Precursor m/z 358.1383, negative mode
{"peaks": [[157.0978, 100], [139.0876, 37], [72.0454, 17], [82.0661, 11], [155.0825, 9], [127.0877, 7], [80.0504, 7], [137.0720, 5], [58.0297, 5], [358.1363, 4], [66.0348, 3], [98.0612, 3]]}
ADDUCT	[M-H]-
CANDIDATE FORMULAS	C16H20F3N3O3 (-0.3 ppm), C13H27ClFN3O3S (+2.8 ppm), C19H22FN3OS (-3.3 ppm), C13H21F4N3O4 (-3.5 ppm), C12H22N7O4P (-4.2 ppm); 38 CHNOPSFCl formulas within 5 ppm
FORMULA	C16H20F3N3O3
RDBE	7
SMILES	CNC(=O)CC1CN(C(=O)NCc2cccc(C(F)(F)F)c2)CC1O
INSTRUMENT	Orbitrap ID-X, MSn scans merged into one pseudo-MS2
COLLISION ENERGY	stepped or merged NCE 20/30/40/60
